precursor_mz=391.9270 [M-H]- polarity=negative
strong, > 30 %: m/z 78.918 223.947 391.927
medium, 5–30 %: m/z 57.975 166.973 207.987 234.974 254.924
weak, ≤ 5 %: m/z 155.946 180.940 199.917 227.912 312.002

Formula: C15H9BrClN3OS
Fragments: 234.974 C10H4ClN2OS-, 155.946 C5H3BrN-, 78.918 Br-
Diagnostic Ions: 78.918 = bromide
Smiles: O=C(Nc1nc(-c2ccc(Cl)cc2)cs1)c1cncc(Br)c1
Instrument: Orbitrap ID-X
Collision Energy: NCE 20/45/60 merged
